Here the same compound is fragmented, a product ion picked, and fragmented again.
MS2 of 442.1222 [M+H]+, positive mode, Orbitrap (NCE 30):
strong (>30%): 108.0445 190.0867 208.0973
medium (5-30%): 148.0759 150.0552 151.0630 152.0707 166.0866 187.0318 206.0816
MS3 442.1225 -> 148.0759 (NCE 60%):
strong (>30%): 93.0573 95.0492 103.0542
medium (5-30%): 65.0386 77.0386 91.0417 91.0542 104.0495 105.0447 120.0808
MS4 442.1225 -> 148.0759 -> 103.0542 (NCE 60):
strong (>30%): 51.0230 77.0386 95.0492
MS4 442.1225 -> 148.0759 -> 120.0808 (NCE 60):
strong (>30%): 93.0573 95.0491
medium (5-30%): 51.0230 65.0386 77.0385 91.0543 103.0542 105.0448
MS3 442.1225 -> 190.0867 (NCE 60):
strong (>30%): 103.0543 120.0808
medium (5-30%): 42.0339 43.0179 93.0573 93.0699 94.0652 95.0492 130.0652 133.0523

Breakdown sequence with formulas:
C19H19F3N3O6+ -(C10H9F3N2O5)-> C9H10NO+ -(CH3NO)-> C8H7+
C19H19F3N3O6+ -(C10H9F3N2O5)-> C9H10NO+ -(CO)-> C8H10N+
C19H19F3N3O6+ -(C8H7F3N2O4)-> C11H12NO2+
1. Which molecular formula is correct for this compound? C19H18F3N3O6
2. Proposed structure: CC(=O)Nc1ccc(OCC(C)(O)C(=O)Nc2ccc([N+](=O)[O-])c(C(F)(F)F)c2)cc1
3. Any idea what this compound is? Andarine
